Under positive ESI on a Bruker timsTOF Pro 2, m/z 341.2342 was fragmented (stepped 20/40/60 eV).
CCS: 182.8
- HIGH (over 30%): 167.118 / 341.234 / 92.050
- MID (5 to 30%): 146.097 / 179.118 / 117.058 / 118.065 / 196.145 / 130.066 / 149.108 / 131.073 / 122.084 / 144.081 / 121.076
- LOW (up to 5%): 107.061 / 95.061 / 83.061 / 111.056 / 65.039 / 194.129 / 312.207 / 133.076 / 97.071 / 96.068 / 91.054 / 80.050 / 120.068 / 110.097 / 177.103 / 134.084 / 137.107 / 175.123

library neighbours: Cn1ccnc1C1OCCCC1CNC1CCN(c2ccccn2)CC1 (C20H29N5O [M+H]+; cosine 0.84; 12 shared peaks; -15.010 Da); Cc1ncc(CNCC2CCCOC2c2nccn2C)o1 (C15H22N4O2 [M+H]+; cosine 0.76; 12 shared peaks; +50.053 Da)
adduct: [M+H]+
formula: C20H28N4O
groups: secondary amine; pyridine; imidazole
smiles: Cn1ccnc1C1OCCCC1CNC(c1cccnc1)C1CCC1
